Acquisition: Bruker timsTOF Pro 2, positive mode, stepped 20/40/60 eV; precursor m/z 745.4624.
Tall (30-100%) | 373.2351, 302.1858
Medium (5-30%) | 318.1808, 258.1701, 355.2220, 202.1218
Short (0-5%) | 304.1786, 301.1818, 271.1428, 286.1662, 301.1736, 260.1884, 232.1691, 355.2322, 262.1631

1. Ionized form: [2M+H]+
2. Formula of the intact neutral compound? C19H28N6O2
3. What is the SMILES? C=CC(C)ONC(=O)N1CCc2nnc(N3CC4CN(C)CC4C3)cc2C1
